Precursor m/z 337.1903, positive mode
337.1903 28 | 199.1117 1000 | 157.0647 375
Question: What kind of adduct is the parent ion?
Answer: [M+H]+
Question: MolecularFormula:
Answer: C21H24N2O2
Question: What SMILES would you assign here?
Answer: CC(C)Oc1ccc2ccccc2c1CNCCOc1ccccn1
Question: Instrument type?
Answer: Orbitrap ID-X
Question: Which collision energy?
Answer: NCE 15%
